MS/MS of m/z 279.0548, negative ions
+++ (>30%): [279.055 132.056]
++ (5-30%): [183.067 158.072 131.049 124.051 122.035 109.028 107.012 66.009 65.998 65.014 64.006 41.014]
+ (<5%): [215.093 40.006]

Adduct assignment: [M-H]-. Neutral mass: 280.0630. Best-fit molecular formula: C11H12N4O3S. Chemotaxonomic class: Benzenesulfonamides. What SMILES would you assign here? COc1cc(NS(=O)(=O)c2ccc(N)cc2)ncn1. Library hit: sulfamonomethoxine. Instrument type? Orbitrap ID-X, MSn scans merged into one pseudo-MS2. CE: stepped or merged NCE 20/40/45/60.
